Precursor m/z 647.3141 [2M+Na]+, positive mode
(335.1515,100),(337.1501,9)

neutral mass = 312.1620
formula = C14H24N4O2S
precursor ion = C28H48N8NaO4S2+
fragments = 335.1515 C14H24N4NaO2S+
instrument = Bruker timsTOF Pro 2
collision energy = 40 eV
ccs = 256.6
